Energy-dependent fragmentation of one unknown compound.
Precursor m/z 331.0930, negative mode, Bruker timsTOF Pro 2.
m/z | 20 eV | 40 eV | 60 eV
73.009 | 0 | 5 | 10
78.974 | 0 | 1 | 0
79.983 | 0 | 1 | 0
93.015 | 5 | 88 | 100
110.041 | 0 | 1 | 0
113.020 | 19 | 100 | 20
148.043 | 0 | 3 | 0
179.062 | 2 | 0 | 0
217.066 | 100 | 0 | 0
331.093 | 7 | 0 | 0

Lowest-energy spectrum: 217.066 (C8H13N2O3S-) on top. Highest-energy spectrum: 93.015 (C6H2F-) on top.
Adduct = [M-H]-
Fragments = 217.066 C8H13N2O3S-, 113.020 C6H3F2-, 93.015 C6H2F-, 73.009 C6H-
Formula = C14H18F2N2O3S
Smiles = CC1CC(S(=O)(=O)NCCNC(=O)c2c(F)cccc2F)C1
